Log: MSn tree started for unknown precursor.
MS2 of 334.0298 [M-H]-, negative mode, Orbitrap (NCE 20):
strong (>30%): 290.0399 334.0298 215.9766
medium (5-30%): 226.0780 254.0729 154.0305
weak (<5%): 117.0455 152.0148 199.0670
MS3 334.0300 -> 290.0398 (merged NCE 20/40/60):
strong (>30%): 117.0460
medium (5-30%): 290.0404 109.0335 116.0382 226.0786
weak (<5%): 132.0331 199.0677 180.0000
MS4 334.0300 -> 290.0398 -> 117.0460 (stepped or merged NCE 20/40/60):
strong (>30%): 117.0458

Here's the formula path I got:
C14H9FN3O4S- -(CO2)-> C13H9FN3O2S- -(C6H4FNO2S)-> C7H5N2-
Formula: C14H10FN3O4S
Smiles: c1(C(=O)O)cc(F)ccc1NS(=O)(=O)c1c[nH]c2ncccc12
